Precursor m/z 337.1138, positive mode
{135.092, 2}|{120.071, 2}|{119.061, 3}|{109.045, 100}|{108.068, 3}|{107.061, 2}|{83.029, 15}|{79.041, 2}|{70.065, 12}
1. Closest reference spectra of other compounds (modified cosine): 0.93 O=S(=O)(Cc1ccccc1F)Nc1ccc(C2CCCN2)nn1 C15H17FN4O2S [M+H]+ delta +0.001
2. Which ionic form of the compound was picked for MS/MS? [M+H]+
3. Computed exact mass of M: 336.1056
4. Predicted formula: C15H17FN4O2S
5. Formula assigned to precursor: C15H18FN4O2S+
6. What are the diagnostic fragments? 109.045 = fluorobenzyl, 70.065 = pyrrolinium (proline/pyrrolidine immonium)
7. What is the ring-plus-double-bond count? 9
8. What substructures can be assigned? secondary amine; sulfonamide; benzene ring; pyrrolidine; aryl fluoride
9. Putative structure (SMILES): O=S(=O)(Cc1cccc(F)c1)Nc1ccc(C2CCCN2)nn1
10. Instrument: Bruker timsTOF Pro 2
11. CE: 60 eV
12. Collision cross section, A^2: 173.3
